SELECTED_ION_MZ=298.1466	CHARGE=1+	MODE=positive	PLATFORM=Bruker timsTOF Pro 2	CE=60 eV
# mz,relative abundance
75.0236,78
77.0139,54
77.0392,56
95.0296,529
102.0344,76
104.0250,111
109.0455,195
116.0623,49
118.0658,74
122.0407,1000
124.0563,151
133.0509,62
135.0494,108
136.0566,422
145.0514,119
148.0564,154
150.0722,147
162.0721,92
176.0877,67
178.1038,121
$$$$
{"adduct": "[M+H]+", "formula": "C16H16FN5", "smiles": "N#Cc1cnc(NC2CCCN(c3ccccc3F)C2)cn1"}
